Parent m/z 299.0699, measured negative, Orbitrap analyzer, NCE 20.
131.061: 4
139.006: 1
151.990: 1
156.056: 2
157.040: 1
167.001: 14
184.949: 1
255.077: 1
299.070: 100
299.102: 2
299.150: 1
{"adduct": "[M-H]-", "formula": "C15H13ClN4O", "fragments": "167.001 C7H4ClN2O-, 131.061 C8H7N2-", "smiles": "O=C(Cc1c[nH]c2ncccc12)NCc1cc(Cl)ccn1"}
